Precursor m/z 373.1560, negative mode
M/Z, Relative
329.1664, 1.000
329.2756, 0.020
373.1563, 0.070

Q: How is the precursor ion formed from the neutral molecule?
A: [M-H]-
Q: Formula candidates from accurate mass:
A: C23H22N2O3 (+0.6 ppm), C12H27FN4O6S (-0.7 ppm), C13H31N2O6PS (-2.1 ppm), C11H28FN6O3PS (-8.7 ppm); 90 CHNOPSFCl formulas within 10 ppm
Q: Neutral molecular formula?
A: C23H22N2O3
Q: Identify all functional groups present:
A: carboxylic acid; methoxy; tertiary amine; benzene ring; pyridine
Q: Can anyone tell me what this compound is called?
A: 2-ethyl-4-[(3-methoxyphenyl)methylidene]-1H,2H,3H,4H-benzo[b]1,6-naphthyridine-10-carboxylic acid
Q: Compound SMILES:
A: OC(=O)c1c2c(nc3ccccc13)C(=Cc1cccc(OC)c1)CN(CC)C2
Q: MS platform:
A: Bruker timsTOF Pro 2
Q: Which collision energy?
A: 20 eV
Q: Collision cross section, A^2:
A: 201.9
